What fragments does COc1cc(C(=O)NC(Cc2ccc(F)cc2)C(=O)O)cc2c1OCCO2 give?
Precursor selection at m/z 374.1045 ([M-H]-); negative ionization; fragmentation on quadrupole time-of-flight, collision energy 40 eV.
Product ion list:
(109.0459, 100)
(121.0457, 12)
(137.0245, 17)
(150.0326, 20)
(165.0561, 22)
(208.0614, 20)
(287.0603, 20)
(330.1155, 14)
Ion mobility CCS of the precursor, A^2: 191.9
